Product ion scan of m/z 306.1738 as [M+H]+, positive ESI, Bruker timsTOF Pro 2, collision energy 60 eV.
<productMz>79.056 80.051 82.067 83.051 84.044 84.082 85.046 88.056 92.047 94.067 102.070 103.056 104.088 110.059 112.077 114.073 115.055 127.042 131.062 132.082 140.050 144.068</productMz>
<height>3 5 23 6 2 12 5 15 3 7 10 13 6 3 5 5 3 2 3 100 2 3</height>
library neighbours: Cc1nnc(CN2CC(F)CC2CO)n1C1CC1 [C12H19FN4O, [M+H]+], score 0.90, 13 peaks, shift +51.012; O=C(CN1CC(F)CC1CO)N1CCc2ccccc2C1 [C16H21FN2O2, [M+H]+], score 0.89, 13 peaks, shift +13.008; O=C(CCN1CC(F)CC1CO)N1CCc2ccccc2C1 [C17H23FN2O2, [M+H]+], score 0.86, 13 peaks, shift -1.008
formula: C15H20FN5O
smiles: Cc1cccc(C)c1-n1nnnc1CN1CC(F)CC1CO
name: [(2S,4S)-1-{[1-(2,6-dimethylphenyl)-1H-1,2,3,4-tetrazol-5-yl]methyl}-4-fluoropyrrolidin-2-yl]methanol
